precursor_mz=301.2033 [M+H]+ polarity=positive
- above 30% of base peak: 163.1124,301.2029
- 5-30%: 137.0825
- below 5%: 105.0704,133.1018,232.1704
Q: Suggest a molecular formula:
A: C17H24N4O
Q: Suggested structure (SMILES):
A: COc1ccc(C(C)C)cc1CN1CCCC1c1ncn[nH]1
Q: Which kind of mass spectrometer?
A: Bruker timsTOF Pro 2
Q: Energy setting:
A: 20 eV
